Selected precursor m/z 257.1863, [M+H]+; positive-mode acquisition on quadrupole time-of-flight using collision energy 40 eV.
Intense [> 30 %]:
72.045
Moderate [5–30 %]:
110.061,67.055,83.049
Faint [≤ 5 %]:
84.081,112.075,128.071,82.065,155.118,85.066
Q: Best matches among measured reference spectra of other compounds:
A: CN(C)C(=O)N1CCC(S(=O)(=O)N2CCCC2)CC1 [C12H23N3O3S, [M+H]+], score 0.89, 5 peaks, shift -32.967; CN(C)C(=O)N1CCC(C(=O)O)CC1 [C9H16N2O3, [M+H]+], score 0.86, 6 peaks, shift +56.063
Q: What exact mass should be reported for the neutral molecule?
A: 256.1787
Q: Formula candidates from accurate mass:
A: C13H24N2O3 (+1.3 ppm), C11H21FN6 (-8.4 ppm), C13H24F4 (-9.3 ppm)
Q: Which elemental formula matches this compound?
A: C13H24N2O3
Q: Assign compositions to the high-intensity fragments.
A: 110.061 C6H8NO+, 72.045 C3H6NO+, 67.055 C5H7+
Q: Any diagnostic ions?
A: 84.081 = tetrahydropyridinium (piperidine type)
Q: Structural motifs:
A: urea; piperidine
Q: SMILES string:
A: CN(C)C(=O)N1CCC(OCC2CCOC2)CC1
